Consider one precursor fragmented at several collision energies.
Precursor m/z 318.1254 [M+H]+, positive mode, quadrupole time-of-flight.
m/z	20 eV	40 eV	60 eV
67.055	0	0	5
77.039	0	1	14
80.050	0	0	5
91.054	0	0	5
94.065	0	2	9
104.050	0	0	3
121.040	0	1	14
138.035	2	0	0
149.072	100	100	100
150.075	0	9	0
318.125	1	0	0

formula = C16H16FN3O3
smiles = c1c(NC(=O)c2[nH]nc3c2CCCC3)ccc(C(=O)OC)c1F
